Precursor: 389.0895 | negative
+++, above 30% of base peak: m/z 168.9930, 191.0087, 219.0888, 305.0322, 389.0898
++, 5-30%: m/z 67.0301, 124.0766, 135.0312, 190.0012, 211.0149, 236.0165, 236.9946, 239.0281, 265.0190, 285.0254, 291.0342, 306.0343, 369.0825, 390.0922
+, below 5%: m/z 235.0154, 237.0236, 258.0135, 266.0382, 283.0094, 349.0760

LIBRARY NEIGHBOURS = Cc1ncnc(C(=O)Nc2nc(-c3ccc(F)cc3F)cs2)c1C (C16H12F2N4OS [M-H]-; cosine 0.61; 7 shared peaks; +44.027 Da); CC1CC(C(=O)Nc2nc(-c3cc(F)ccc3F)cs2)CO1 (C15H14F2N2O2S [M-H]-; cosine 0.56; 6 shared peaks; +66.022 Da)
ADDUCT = [M-H]-
CANDIDATE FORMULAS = C13H28ClN2O3PS2 (+0.1 ppm), C18H16F2N4O2S (+1.5 ppm), C17H18N4O5S (-7.7 ppm); 178 CHNOPSFCl formulas within 10 ppm
FORMULA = C18H16F2N4O2S
SMILES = O=C(Nc1nc(-c2c(F)cccc2F)cs1)c1ccn(C2CCOCC2)n1
INSTRUMENT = Bruker timsTOF Pro 2
COLLISION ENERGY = 40 eV
CCS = 191.8
